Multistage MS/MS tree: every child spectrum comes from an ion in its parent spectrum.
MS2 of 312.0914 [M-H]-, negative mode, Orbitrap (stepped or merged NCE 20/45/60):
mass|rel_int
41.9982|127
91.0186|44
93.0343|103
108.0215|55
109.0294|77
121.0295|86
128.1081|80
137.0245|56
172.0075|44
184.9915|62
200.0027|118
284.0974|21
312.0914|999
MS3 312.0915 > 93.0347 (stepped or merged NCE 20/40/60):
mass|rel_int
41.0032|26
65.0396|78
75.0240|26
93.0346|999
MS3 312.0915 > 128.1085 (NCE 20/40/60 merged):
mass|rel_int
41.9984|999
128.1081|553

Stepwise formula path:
C14H18NO5S- -(C8H13NO4S)-> C6H5O-
C14H18NO5S- -(C7H4O4S)-> C7H14NO-
{"formula": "C14H19NO5S", "smiles": "CC(C)C(C)CC(=O)NS(=O)(=O)c1ccc2c(c1)OCO2"}
